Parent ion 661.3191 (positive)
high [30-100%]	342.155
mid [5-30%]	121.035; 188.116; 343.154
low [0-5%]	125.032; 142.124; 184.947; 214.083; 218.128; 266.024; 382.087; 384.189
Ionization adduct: [2M+Na]+. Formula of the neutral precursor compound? C15H21N5O3. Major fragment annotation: 188.116 C9H15N3Na+. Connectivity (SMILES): Cc1cc(NC(=O)NC2CCOC2c2c(C)nn(C)c2C)no1. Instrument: Bruker timsTOF Pro 2. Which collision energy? 60 eV. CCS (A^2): 253.6.
